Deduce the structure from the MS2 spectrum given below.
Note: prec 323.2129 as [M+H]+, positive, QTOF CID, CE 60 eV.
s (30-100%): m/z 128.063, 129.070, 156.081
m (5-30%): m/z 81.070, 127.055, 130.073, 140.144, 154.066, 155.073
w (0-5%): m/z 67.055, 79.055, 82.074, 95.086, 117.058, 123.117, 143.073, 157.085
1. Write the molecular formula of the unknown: C21H26N2O
2. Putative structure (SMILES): O=C(CNc1cccc2ccccc12)N1CCCC2CCCCC21
